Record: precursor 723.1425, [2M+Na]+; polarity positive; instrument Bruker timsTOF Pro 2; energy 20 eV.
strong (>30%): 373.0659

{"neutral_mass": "350.0759", "formula": "C16H18N2O3S2", "precursor_ion": "C32H36N4NaO6S4+"}
